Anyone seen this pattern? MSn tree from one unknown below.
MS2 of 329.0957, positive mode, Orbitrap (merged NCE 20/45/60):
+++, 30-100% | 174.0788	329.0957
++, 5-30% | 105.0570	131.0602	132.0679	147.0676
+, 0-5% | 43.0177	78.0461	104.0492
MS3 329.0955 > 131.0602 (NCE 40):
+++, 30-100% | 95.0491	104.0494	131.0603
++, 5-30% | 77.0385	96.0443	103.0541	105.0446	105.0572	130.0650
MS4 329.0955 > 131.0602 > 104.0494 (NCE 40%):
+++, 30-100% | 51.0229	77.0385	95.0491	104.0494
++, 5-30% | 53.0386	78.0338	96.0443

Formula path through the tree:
C17H17N2O3S+ -(C9H10O3S)-> C8H7N2+ -(CHN)-> C7H6N+
1. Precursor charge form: [M+H]+
2. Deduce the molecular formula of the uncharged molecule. C17H16N2O3S
3. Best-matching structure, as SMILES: c1nc(C)oc1-c1ccc(NS(=O)(=O)c2ccccc2C)cc1
